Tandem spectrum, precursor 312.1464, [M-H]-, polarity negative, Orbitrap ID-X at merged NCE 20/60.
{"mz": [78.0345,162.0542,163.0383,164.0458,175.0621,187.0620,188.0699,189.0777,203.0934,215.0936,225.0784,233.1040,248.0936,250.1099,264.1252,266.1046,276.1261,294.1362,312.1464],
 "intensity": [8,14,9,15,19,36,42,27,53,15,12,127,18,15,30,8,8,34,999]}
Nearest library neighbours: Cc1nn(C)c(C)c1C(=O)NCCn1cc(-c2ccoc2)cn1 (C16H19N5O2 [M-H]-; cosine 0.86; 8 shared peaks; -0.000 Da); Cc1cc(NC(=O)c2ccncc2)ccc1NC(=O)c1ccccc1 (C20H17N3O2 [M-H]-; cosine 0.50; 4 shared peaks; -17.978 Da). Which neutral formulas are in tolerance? C16H19N5O2 (-0.6 ppm), C16H27NOS2 (+0.9 ppm), C10H25Cl2N7 (-3.7 ppm), C13H20FN5O3 (-4.3 ppm); 13 CHNOPSFCl formulas within 5 ppm. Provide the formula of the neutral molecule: C16H19N5O2. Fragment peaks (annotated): 233.1040 C11H13N4O2-; 203.0934 C10H11N4O-; 188.0699 C9H8N4O-. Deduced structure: Cc1nc(N2CCOCC2)nc(C)c1NC(=O)c1ccncc1.
